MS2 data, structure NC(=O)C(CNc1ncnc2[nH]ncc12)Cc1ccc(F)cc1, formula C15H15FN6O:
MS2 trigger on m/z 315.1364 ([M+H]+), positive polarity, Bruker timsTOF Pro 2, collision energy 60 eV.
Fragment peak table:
mz,intensity,formula
66.0344,25,C4H4N+
83.0297,37,
93.0450,161,
94.0406,82,
108.0432,37,
109.0454,356,C7H6F+
115.0545,422,C9H7+
119.0357,319,C5H3N4+
120.0561,41,
121.0516,139,
133.0453,241,C9H6F+
135.0608,206,C9H8F+
148.0622,999,C6H6N5+
CCS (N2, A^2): 171.0
